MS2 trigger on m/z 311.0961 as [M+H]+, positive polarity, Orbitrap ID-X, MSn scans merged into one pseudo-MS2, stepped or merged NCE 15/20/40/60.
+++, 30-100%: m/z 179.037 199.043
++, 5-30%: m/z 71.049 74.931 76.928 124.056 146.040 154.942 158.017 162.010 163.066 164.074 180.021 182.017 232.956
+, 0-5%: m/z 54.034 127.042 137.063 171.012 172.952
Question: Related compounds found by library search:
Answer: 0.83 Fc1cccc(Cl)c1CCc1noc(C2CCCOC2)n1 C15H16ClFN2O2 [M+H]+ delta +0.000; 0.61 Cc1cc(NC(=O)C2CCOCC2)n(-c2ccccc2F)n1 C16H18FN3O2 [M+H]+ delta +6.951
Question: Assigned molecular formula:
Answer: C15H16ClFN2O2
Question: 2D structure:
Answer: Fc1cccc(Cl)c1CCc1noc(CC2CCCO2)n1
